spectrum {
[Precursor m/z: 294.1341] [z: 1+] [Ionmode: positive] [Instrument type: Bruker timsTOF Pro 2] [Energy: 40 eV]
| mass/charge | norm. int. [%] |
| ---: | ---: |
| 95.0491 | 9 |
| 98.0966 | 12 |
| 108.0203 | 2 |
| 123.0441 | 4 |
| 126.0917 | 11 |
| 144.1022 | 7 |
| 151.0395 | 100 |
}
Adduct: [M+H]+
Which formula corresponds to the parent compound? C15H19NO5
functional_groups: carboxylic acid; amide; phenol; methoxy; benzene ring; piperidine
Top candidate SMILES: COc1ccc(C(=O)N2CC(C(=O)O)CCC2C)c(O)c1
Name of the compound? 1-(2-hydroxy-4-methoxybenzoyl)-6-methylpiperidine-3-carboxylic acid
